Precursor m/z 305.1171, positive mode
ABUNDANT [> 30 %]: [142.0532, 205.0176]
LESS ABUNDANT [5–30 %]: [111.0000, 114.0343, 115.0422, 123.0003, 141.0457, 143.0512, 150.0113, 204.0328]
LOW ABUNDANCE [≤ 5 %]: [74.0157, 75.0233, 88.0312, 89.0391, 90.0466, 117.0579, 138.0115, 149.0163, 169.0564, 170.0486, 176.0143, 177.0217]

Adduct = [M+H]+
Candidate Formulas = C12H20N2O5S (+1.7 ppm), C15H17ClN4O (+2.4 ppm), C17H17FO4 (-4.2 ppm), C9H18F2N2O7 (+5.3 ppm); 52 CHNOPSFCl formulas within 10 ppm
Formula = C15H17ClN4O
Smiles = CC1CN(C(=O)c2ccn(-c3cccc(Cl)c3)n2)CCN1
Instrument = Bruker timsTOF Pro 2
Collision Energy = 60 eV
Ccs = 174.3
